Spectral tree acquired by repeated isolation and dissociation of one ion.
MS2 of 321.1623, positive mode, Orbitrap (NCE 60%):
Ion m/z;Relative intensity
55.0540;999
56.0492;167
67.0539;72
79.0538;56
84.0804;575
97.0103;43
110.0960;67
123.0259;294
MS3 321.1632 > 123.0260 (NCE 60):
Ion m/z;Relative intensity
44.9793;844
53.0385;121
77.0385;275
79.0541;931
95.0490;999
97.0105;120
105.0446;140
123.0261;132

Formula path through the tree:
C17H25N2O2S+ -(C10H18N2O2)-> C7H7S+
Question: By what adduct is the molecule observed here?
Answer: [M+H]+
Question: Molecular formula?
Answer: C17H24N2O2S
Question: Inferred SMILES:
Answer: O=C(NC1CC1c1ccsc1)N1CCC(OC2CCC2)CC1
